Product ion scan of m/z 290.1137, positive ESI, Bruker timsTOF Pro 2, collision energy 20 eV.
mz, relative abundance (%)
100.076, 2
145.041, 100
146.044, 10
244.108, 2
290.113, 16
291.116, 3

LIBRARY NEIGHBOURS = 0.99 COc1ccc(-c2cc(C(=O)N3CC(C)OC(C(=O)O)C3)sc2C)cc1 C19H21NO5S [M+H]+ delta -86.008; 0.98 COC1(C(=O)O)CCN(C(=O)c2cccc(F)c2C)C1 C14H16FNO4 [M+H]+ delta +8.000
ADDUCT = [M+H]+
NEUTRAL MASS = 289.1063
FORMULA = C14H15N3O4
GROUPS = carboxylic acid; amide; methoxy; benzene ring; pyrrolidine; pyrazole
SMILES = c1n[nH]c2ccc(C(=O)N3CCC(OC)(C(=O)O)C3)cc12
NAME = 1-(1H-indazole-5-carbonyl)-3-methoxypyrrolidine-3-carboxylic acid
